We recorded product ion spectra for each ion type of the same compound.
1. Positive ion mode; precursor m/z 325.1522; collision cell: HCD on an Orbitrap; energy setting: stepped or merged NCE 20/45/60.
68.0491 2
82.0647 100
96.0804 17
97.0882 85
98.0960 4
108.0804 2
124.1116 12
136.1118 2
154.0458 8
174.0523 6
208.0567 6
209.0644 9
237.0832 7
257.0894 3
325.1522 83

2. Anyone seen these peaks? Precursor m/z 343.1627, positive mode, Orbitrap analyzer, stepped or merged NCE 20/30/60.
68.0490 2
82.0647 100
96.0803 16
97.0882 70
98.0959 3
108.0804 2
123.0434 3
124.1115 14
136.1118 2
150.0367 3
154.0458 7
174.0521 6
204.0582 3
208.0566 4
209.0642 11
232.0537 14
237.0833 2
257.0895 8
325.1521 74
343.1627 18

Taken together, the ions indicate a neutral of 342.1555 from 325.1522 as [M+H-H2O]+; 342.1554 from 343.1627 as [M+H]+.
{"formula": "C17H21F3N2O2", "fragments": "from the [M+H]+ precursor, 325.1521 C17H20F3N2O+; 124.1115 C8H14N+; 97.0882 C6H11N+; 96.0803 C6H10N+; 82.0647 C5H8N+", "smiles": "CC1(O)CCCN(C2CCN(c3ccccc3C(F)(F)F)C2=O)C1"}
